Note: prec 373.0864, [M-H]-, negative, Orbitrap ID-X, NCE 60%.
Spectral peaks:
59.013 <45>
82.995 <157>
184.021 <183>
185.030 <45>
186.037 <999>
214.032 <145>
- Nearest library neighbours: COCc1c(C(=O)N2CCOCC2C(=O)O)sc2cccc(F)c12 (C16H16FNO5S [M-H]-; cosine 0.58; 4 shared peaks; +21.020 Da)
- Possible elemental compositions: C18H18N2O5S (+0.1 ppm), C16H20FO7P (+1.6 ppm), C17H16FN4O3P (-1.9 ppm), C13H25Cl2N2O4P (+2.1 ppm); 78 CHNOPSFCl formulas within 5 ppm
- Formula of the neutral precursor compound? C18H18N2O5S
- Contained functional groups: lactam, ketone, alcohol, pyridine, thiophene
- Identify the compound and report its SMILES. O=C(C1=C(O)C(=O)N(CCOCCO)C1c1ccccn1)c1cccs1
